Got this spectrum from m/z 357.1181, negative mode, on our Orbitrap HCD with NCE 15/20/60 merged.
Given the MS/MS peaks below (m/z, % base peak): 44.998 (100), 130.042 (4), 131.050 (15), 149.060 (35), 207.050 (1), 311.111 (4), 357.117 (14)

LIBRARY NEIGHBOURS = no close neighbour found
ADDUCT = [M+HCOO]-
NEUTRAL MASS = 312.1209
FORMULA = C15H20O7
FRAGMENTS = 149.060 C9H9O2-; 131.050 C9H7O-; 44.998 CHO2-
SMILES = OCC=Cc1ccc(OC2OC(CO)C(O)C(O)C2O)cc1
NAME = p-Coumaryl alcohol 4-O-glucoside
